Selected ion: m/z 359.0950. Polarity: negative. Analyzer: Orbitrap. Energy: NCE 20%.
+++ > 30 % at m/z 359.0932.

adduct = [M-H]-
candidate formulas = C20H13FN4O2 (+0.1 ppm), C13H13FN10S (-1.8 ppm), C23H12N4O (+3.2 ppm), C16H22Cl2N2O3 (+4.2 ppm); 60 CHNOPSFCl formulas within 5 ppm
formula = C20H13FN4O2
